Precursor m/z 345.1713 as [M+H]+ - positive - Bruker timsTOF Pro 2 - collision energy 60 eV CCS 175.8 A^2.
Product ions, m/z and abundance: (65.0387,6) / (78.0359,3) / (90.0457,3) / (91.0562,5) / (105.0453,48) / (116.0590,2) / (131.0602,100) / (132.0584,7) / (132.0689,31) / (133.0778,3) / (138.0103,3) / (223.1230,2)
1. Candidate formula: C21H20N4O
2. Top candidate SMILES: c1cncc(CNCc2ccc(OCc3cn4ccccc4n3)cc2)c1
3. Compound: {[4-({imidazo[1,2-a]pyridin-2-yl}methoxy)phenyl]methyl}[(pyridin-3-yl)methyl]amine
